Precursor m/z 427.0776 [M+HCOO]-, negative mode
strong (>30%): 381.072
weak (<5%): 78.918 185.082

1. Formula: C19H19BrN4
2. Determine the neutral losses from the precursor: CH2O2 (formic acid from the adduct) to 381.072
3. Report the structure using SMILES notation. Brc1cccc(C2(CNC(c3cccnc3)c3ncc[nH]3)CC2)c1
4. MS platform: Orbitrap ID-X
5. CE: 20% (normalized)
